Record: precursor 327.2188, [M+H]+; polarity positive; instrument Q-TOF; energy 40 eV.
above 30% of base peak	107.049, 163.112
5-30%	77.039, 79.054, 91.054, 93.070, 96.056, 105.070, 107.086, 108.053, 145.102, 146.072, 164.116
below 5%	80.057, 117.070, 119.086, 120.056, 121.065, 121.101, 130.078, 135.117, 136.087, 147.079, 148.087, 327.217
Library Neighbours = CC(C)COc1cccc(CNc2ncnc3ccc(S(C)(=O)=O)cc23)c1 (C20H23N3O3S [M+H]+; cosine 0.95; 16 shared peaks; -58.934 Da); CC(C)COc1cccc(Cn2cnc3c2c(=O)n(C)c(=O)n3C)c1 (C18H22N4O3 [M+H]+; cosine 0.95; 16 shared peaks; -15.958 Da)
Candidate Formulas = C16H27FN4O2 (-0.9 ppm), C19H26N4O (+2.6 ppm), C9H27FN10S (-3.0 ppm); 20 CHNOPSFCl formulas within 10 ppm
Formula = C19H26N4O
Groups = tertiary amine; benzene ring; pyrrolidine; pyrimidine
Smiles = CC(C)COc1cccc(CN2CCC(Nc3ncccn3)C2)c1
